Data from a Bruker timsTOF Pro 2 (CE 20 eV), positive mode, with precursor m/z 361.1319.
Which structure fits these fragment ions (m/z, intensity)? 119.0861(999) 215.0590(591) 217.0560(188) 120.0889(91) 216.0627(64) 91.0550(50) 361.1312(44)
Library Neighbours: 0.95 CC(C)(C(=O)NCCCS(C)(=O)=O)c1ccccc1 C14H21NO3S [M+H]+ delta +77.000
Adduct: [M+H]+
Formula: C19H21ClN2O3
Rdbe: 10
Smiles: CC(C)(C(=O)N1CCN(C(=O)c2ccc(Cl)o2)CC1)c1ccccc1
